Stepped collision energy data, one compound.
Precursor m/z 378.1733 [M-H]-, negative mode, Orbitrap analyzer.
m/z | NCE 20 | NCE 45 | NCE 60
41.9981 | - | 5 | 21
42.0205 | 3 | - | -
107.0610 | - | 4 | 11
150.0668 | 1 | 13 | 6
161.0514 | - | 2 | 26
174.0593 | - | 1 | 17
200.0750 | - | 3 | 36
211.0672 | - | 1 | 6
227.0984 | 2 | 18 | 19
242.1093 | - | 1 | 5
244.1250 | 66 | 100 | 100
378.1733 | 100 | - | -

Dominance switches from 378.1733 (C21H21FN5O-) to 244.1250 (C14H15FN3-) across the collision energy range.
1. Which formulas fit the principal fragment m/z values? 244.1250 C14H15FN3-, 227.0984 C14H12FN2-, 200.0750 C12H9FN2-, 174.0593 C10H7FN2-, 161.0514 C9H6FN2-, 150.0668 C7H8N3O-, 107.0610 C6H7N2-, 41.9981 CNO-
2. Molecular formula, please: C21H22FN5O
3. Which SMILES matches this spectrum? O=C(CCc1cncnc1)N1CCCCC1c1ncc(-c2cccc(F)c2)[nH]1
